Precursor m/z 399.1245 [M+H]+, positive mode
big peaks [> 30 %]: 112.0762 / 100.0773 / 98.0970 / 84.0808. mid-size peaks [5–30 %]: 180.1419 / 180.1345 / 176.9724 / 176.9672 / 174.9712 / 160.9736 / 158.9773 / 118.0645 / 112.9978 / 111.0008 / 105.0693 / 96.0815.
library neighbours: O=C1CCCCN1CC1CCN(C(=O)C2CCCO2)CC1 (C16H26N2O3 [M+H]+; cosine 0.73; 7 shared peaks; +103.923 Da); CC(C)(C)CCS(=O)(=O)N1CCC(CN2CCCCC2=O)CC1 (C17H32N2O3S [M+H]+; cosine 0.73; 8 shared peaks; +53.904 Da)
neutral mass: 398.1164
formula: C19H24Cl2N2O3
precursor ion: C19H25Cl2N2O3+
fragments: 112.0762 C6H10NO+, 98.0970 C6H12N+, 84.0808 C5H10N+
diagnostic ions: 84.0808 = tetrahydropyridinium (piperidine type)
smiles: O=C(O)C(c1cccc(Cl)c1Cl)N1CCC(CN2CCCCC2=O)CC1
instrument: Bruker timsTOF Pro 2
collision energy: 60 eV
ccs: 187.3
